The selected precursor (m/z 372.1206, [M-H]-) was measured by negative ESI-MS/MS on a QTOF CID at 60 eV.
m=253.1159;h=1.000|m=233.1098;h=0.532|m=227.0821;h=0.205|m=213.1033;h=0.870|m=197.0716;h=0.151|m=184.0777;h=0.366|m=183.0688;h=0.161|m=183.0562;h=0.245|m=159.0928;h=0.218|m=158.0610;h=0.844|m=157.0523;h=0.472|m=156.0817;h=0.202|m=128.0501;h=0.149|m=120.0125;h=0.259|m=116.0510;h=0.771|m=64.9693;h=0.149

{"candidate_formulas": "C13H22F3N3O4S (-1.2 ppm), C16H21F2N3O3S (+1.9 ppm), C15H26ClF2NO3S (-3.0 ppm), C13H21Cl2N9 (-4.9 ppm); 102 CHNOPSFCl formulas within 10 ppm", "formula": "C16H21F2N3O3S", "fragments": "253.1159 C13H15F2N2O-, 213.1033 C13H13N2O-, 158.0610 C10H8NO-", "groups": "amide; secondary amine; sulfonamide; benzene ring; piperazine", "name": "N-cyclopropyl-3-[2-(difluoromethyl)piperazine-1-carbonyl]-4-methylbenzene-1-sulfonamide", "smiles": "Cc1ccc(S(=O)(=O)NC2CC2)cc1C(=O)N1CCNCC1C(F)F"}
